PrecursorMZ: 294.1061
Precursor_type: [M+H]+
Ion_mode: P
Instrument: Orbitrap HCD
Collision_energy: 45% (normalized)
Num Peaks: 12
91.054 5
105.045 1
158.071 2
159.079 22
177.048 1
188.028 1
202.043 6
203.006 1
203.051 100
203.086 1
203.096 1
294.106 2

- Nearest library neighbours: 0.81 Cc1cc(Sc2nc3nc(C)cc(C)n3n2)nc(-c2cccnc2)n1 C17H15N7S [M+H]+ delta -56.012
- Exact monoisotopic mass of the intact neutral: 293.0987
- Empirical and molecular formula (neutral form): C17H15N3S
- Main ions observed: 203.051 C10H9N3S+; 202.043 C10H8N3S+; 91.054 C7H7+
- List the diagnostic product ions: 91.054 = benzyl/tropylium
- What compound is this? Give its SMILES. c1(-c2nc(C)cc(SCc3ccccc3)n2)cccnc1
